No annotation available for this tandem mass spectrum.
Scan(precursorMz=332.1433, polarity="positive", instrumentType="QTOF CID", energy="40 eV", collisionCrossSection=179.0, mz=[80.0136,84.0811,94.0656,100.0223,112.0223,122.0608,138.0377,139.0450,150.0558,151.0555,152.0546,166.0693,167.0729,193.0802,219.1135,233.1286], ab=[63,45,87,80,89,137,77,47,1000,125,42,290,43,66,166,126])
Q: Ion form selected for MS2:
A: [M+H]+
Q: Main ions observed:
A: 219.1135 C12H15N2O2+, 166.0693 C9H12NS+, 150.0558 C8H8NO2+
Q: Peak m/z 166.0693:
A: C9H12NS+
Q: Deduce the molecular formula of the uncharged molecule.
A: C17H21N3O2S
Q: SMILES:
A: Cc1csc(C2CCCCN2C(=O)c2onc3c2CCCC3)n1
